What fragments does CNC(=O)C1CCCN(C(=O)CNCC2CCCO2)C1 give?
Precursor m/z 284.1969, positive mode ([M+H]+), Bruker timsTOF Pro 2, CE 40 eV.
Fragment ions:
143.1186:100 125.1083:14 114.0922:91 112.0767:55 100.0763:7 96.0814:8 86.0610:3 85.0652:7 84.0816:37 83.0502:8 70.0664:31
CCS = 167.8
